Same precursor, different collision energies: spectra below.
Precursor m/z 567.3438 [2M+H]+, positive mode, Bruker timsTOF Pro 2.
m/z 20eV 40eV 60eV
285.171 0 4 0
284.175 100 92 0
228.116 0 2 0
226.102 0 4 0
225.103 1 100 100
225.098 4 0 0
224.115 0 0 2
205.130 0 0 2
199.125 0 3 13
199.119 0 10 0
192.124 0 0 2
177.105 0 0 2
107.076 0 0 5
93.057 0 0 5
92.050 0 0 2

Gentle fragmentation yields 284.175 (C17H22N3O+) as the main ion, while stronger fragmentation makes 225.103 (C14H13N2O+) the main ion.
Q: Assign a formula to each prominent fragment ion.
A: 284.175 C17H22N3O+; 225.103 C14H13N2O+; 199.125 C13H15N2+
Q: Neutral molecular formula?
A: C17H21N3O
Q: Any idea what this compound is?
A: 2-methyl-N-(propan-2-yl)-4-{[(pyridin-4-yl)methyl]amino}benzamide
Q: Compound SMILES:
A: Cc1cc(NCc2ccncc2)ccc1C(=O)NC(C)C
